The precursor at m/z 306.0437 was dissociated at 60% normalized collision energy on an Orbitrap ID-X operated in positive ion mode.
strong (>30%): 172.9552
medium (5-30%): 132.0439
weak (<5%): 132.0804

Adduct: [M+H]+
Neutral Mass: 305.0374
Candidate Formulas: C11H12FNO6S (-1.7 ppm), C8H10F3NO8 (+1.9 ppm), C7H9ClFN9S (-3.3 ppm), C16H13Cl2NO (-3.3 ppm); 31 CHNOPSFCl formulas within 5 ppm
Formula: C16H13Cl2NO
Fragments: 172.9552 C7H3Cl2O+, 132.0439 C8H6NO+
Smiles: O=C(c1c(Cl)cccc1Cl)N1CCCc2ccccc21
